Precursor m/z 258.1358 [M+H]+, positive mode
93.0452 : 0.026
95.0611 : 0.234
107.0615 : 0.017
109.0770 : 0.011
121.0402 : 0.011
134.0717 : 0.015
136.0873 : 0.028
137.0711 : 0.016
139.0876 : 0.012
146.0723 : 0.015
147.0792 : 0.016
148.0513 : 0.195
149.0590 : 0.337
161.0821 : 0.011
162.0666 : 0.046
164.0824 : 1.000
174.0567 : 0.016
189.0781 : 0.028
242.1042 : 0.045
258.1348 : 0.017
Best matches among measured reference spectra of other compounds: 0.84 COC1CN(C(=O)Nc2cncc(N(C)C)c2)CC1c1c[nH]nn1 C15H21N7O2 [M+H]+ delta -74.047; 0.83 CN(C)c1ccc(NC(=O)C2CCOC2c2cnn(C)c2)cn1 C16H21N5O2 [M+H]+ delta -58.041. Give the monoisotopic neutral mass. 257.1277. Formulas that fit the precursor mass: C10H16FN5O2 (-1.1 ppm), C13H15N5O (+3.4 ppm), C9H20FNO6 (+4.1 ppm), C8H15F4N5 (+8.4 ppm); 13 CHNOPSFCl formulas within 10 ppm. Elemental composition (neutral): C13H15N5O. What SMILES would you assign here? Cc1cnc(C(=O)Nc2cnc(C(C)C)nc2)cn1. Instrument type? Bruker timsTOF Pro 2. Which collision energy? 40 eV. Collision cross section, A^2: 163.2.
